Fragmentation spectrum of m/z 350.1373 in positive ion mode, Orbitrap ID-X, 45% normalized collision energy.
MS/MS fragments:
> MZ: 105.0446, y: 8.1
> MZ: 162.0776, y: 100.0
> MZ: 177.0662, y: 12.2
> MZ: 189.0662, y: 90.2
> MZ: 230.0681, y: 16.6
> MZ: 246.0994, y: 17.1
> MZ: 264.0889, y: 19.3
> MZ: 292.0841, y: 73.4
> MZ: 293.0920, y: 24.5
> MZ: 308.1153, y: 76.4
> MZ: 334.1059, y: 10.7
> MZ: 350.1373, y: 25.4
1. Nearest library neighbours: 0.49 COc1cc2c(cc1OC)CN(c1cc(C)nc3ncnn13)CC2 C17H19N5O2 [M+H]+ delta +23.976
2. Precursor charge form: [M+H]+
3. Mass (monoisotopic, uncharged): 349.1287
4. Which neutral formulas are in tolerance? C15H28NO2PS2 (+0.3 ppm), C8H22Cl2FN9O (-2.3 ppm), C12H26F2NO4PS (+3.4 ppm), C17H15N7O2 (+3.7 ppm); 39 CHNOPSFCl formulas within 5 ppm
5. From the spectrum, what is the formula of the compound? C17H15N7O2
6. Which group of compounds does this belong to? Benzodiazines
7. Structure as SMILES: COc1cc2ncnc(-n3nc(-c4ccccn4)nc3N)c2cc1OC
